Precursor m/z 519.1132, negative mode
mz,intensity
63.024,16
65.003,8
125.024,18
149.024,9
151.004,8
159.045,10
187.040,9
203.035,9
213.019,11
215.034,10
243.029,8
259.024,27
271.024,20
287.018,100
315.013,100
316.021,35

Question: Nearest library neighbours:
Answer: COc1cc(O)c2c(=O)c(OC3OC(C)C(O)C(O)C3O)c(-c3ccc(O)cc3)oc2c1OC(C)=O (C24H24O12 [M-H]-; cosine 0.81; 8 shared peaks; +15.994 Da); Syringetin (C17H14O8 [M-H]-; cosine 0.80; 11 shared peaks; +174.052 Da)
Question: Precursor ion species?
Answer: [M-H]-
Question: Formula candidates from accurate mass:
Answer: C17H26ClF4N6O2PS (+0.9 ppm), C24H24O13 (-2.3 ppm), C29H23ClF2N2OS (+3.3 ppm), C26H19ClF2N6O2 (-4.1 ppm); 309 CHNOPSFCl formulas within 5 ppm
Question: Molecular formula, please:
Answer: C24H24O13
Question: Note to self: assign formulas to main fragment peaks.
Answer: 315.013 C15H7O8-; 287.018 C14H7O7-; 271.024 C14H7O6-; 259.024 C13H7O6-; 215.034 C12H7O4-; 213.019 C12H5O4-; 125.024 C6H5O3-; 63.024 C5H3-
Question: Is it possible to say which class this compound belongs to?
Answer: Flavonoids / Flavonoid glycosides
Question: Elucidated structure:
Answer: COc1c(O)cc(-c2oc3cc(O)cc(O)c3c(=O)c2OC2OC(C)C(OC(C)=O)C(O)C2O)cc1O
Question: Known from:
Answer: Syzygium cumini
Question: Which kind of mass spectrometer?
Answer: Orbitrap ID-X, MSn scans merged into one pseudo-MS2
Question: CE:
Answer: stepped or merged NCE 20/40/45/60
